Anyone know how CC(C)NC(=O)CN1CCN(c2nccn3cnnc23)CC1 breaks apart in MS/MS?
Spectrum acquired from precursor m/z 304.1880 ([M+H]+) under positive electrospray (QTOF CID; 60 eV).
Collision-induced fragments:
Dominant, > 30 %: 121.052, 135.067, 162.078, 188.094 | Intermediate, 5–30 %: 94.041, 108.056, 134.057, 136.065
